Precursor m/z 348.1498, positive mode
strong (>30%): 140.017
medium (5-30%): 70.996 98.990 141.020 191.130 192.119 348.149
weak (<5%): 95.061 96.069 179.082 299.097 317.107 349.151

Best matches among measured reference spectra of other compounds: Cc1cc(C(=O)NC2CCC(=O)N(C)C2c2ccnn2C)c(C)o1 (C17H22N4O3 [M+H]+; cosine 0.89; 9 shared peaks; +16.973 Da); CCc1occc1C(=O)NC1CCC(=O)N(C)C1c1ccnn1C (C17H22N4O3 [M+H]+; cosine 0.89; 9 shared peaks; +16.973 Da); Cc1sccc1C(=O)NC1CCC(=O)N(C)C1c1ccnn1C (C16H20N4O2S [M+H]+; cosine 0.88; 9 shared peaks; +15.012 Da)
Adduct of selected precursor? [M+H]+
Which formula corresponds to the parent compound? C16H21N5O2S
Fragment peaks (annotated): 317.107 C15H17N4O2S+, 191.130 C10H15N4+, 140.017 C6H6NOS+
Which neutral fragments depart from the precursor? CH5N (methylamine) to 317.107
RDBE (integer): 9
Canonical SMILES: Cc1nsc(C)c1C(=O)NC1CCC(=O)N(C)C1c1ccnn1C
Instrument: Bruker timsTOF Pro 2
Energy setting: 20/40/60 eV combined
CCS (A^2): 186.5
